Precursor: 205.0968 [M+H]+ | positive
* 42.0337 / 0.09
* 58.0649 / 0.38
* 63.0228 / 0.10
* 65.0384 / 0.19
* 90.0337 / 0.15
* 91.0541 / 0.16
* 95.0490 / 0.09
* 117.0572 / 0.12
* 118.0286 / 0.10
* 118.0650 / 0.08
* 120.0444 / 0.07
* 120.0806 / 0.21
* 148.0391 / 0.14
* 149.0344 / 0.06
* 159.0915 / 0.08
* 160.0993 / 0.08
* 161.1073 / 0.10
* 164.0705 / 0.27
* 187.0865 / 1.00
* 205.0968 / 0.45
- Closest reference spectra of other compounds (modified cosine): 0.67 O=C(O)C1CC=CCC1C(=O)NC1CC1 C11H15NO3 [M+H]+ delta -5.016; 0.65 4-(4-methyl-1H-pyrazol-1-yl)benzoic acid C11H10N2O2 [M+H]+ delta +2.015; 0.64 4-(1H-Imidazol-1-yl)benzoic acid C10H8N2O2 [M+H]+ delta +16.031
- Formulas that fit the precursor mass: C11H12N2O2 (-1.7 ppm), C6H13ClN6 (+2.5 ppm), C6H12F4N2O (+4.6 ppm)
- Give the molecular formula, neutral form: C11H12N2O2
- RDBE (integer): 7
- SMILES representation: CC1=NN(c2ccc(C(=O)O)cc2)CC1
- Instrument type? Orbitrap ID-X, MSn scans merged into one pseudo-MS2
- Energy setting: NCE 20/30/40/60 merged
